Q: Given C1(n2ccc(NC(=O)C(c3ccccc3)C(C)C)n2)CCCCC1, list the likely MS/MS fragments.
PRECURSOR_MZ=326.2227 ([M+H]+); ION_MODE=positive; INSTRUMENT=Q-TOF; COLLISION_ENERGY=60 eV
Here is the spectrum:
over 30% at m/z 84.0565, 91.0548.
5 to 30% at m/z 105.0706.
